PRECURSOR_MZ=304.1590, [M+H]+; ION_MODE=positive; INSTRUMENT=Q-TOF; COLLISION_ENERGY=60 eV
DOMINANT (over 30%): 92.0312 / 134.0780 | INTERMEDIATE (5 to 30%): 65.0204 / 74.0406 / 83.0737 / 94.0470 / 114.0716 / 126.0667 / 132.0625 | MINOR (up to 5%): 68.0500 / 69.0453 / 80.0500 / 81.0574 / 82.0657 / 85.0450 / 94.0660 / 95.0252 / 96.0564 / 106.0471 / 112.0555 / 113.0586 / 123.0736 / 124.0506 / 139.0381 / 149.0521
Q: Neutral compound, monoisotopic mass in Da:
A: 303.1507
Q: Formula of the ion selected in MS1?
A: C12H20F2N5O2+
Q: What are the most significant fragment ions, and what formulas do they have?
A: 134.0780 C6H10F2N+; 92.0312 C3H4F2N+; 65.0204 C2H3F2+
Q: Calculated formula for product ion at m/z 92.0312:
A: C3H4F2N+
Q: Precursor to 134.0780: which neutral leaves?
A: C6H10N4O2
Q: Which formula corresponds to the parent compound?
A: C12H19F2N5O2
Q: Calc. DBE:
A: 5
Q: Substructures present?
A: methoxy, tertiary amine, urea, pyrrolidine, pyrazole
Q: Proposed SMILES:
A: COc1nn(C)cc1NC(=O)NC1CCN(CC(F)F)C1
